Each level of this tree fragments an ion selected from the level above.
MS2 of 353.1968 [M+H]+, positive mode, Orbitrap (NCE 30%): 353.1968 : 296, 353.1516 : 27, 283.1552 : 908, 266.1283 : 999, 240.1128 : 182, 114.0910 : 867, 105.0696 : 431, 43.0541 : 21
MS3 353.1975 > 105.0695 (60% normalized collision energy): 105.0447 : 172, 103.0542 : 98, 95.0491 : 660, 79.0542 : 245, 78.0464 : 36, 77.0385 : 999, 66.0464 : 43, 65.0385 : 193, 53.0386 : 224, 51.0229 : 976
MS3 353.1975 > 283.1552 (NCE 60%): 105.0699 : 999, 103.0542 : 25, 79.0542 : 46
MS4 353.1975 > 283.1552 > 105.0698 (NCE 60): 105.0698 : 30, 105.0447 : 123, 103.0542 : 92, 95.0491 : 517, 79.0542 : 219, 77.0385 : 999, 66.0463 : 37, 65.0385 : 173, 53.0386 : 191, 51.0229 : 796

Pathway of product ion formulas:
C20H25N4O2+ -(C12H16N4O2)-> C8H9+
C20H25N4O2+ -(C4H6O)-> C16H19N4O+ -(C8H10N4O)-> C8H9+
Formula	C20H24N4O2
Name	2-METHYL-N-(2-{1-[(3-METHYLPHENYL)METHYL]-2-OXO-1H,2H,3H-IMIDAZO[4,5-B]PYRIDIN-3-YL}ETHYL)PROPANAMIDE
Smiles	Cc1cccc(Cn2c(=O)n(CCNC(=O)C(C)C)c3ncccc32)c1
